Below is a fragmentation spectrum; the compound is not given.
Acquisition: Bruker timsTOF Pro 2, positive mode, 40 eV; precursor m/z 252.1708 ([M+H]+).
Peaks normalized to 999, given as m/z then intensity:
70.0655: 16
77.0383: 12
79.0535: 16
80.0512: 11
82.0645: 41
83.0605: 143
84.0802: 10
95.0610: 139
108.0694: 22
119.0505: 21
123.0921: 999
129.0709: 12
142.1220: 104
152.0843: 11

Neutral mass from [M+H]+: 252.1708 - 1.0073 = 251.1635 Da.
5 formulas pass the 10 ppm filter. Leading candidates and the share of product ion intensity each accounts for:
C13H21N3O2 +0.6 ppm, 99%
C10H22FN3O3 -4.0 ppm, 12%
C8H22ClN7 +4.0 ppm, 10%
C11H26NO3P -6.0 ppm, 84%
C11H26NO3P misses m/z 83.0605; C13H21N3O2 gets it as C4H7N2+.
The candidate C13H21N3O2 wins on explained fragment intensity; error +0.6 ppm, RDBE 5.
Taking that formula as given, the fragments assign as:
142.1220 C8H16NO+, loss of C5H6N2O
123.0921 C7H11N2+, loss of C6H11NO2
83.0605 C4H7N2+, loss of C9H15NO2
82.0645 C5H8N+, loss of C8H14N2O2
Rough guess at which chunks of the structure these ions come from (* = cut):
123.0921 *C(C)(C)c1cnn(C)c1
83.0605 *c1cnn(C)c1
82.0645 *N1CC(*)(CC)C1
Everything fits CCC1(O)CN(C(=O)C(C)(C)c2cnn(C)c2)C1, a C13H21N3O2 molecule.
